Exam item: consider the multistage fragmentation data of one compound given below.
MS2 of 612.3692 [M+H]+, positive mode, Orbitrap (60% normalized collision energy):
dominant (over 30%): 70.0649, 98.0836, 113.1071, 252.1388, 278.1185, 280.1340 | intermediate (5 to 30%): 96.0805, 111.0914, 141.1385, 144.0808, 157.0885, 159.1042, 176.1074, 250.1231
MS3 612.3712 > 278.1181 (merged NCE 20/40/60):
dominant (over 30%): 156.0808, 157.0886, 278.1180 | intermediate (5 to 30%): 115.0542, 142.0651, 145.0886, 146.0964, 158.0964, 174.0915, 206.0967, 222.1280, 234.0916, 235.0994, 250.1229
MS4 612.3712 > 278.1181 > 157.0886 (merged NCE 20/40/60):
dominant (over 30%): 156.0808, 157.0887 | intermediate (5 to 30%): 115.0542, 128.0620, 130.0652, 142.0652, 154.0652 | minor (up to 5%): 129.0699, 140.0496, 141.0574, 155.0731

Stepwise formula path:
C37H47FN5O2+ -(C19H31FN4)-> C18H16NO2+ -(C7H5O2)-> C11H11N+
Best-fit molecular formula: C37H46FN5O2
Inferred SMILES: Cc1c(C)n(CCCN2CCN(C)CC2)c2ccc(Oc3cccc(C(=O)N4CCN(CCc5ccc(F)cc5)CC4)c3)cc12
